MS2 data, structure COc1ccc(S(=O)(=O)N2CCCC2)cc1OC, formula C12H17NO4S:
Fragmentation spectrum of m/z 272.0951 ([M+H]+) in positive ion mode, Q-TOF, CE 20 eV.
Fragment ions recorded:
tall: [137.060 [C8H9O2+] 201.022 [C8H9O4S+]]
medium: [70.065 [C4H8N+] 153.055 203.020 272.096 [C12H18NO4S+]]
Ion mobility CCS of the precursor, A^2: 158.1
